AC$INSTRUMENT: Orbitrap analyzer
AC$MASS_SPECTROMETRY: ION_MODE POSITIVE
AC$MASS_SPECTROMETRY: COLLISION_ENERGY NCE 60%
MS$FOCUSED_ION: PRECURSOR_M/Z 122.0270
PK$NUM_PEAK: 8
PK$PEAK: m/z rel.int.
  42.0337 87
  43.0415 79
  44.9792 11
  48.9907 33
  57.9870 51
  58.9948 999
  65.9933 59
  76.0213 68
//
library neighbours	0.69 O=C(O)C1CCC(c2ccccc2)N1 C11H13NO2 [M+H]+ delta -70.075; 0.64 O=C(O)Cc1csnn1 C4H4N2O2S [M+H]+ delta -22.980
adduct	[M+H]+
formula	C3H7NO2S
precursor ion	C3H8NO2S+
fragments	76.0213 C2H6NS+, 58.9948 C2H3S+, 57.9870 C2H2S+, 43.0415 C2H5N+, 42.0337 C2H4N+
rdbe	1
class	Amino acids, peptides, and analogues
np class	Amino acids and Peptides > Small peptides > Aminoacids
smiles	OC(=O)C(N)CS
name	L-cysteine
reported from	Homo sapiens, Escherichia coli, Spinacia oleracea, Gossypium hirsutum and 4 more
